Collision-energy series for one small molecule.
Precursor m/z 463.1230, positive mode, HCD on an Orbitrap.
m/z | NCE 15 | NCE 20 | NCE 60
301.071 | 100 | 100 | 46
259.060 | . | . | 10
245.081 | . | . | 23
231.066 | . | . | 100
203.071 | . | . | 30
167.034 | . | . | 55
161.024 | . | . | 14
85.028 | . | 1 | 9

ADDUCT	[M+H]+
FORMULA	C22H22O11
CLASS	Isoflavonoids / O-methylated isoflavonoids
SMILES	COc1cc(O)c2c(=O)c(-c3ccc(O)cc3OC3OC(CO)C(O)C(O)C3O)coc2c1
